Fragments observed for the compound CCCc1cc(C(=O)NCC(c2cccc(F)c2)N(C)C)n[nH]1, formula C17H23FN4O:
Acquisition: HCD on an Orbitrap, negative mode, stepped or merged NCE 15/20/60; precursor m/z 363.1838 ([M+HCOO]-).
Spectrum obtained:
{"mz_values": [41.9981, 44.9977, 81.0452, 109.0766, 152.0823, 317.1780], "intensity_values": [13.2, 7.4, 2.3, 2.5, 26.3, 100.0]}
